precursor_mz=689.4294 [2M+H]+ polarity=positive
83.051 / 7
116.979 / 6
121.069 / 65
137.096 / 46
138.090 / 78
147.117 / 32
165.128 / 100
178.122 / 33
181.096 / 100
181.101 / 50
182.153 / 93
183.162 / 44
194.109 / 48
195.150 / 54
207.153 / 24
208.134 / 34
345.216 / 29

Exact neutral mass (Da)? 344.2100
Which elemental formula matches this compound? C20H28N2O3
Does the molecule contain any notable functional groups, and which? phenol, urea, benzene ring
Report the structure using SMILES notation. CC(NC(=O)N1CC2(CCC2)C1C1CCOCC1)c1cccc(O)c1
Which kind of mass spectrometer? Bruker timsTOF Pro 2
Energy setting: 40 eV
Collision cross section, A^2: 265.2
